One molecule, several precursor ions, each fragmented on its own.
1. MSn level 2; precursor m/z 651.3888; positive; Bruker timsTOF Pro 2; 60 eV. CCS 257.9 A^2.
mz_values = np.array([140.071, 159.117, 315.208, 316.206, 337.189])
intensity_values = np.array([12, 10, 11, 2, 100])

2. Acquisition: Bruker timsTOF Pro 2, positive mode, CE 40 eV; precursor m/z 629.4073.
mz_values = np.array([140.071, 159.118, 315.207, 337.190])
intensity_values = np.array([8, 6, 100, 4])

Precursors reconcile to 314.1998 from 651.3888 as [2M+Na]+; 314.2000 from 629.4073 as [2M+H]+.
{"formula": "C19H26N2O2", "fragments": "from the [2M+Na]+ precursor, 337.189 C19H26N2NaO2+, 159.117 C12H15+, 140.071 C7H10NO2+", "smiles": "C1CC(C(=O)N2CCCC2c2ccc(C)c(C)c2)CC(=O)N1C"}
